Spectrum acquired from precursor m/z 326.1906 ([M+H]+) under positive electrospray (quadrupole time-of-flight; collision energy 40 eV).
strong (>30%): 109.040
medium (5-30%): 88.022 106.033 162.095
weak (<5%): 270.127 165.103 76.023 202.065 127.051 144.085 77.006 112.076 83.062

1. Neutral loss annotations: C4H8 (butene) to 270.127
2. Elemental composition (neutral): C16H27N3O2S
3. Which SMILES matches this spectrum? Cc1nn(C(C)(C)C)cc1C(=O)N1CCS(=O)C(C)(C)CC1
4. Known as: 4-(1-tert-butyl-3-methyl-1H-pyrazole-4-carbonyl)-7,7-dimethyl-1lambda4,4-thiazepan-1-one
